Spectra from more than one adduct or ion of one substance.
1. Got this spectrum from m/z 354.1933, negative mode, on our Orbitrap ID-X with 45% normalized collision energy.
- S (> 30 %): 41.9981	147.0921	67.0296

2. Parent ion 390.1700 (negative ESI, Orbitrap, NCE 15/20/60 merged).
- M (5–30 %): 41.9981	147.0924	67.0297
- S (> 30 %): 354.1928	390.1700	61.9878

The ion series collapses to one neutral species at 355.2006 from 354.1933 as [M-H]-; 355.2006 from 390.1700 as [M+Cl]-.
{"formula": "C19H25N5O2", "fragments": "from the [M-H]- precursor, 147.0921 C9H11N2-; 67.0296 C3H3N2-; 41.9981 CNO-", "smiles": "Cc1nc(C2CC2)nc(C)c1C(=O)NC1CC(Cn2cccn2)CC1O"}
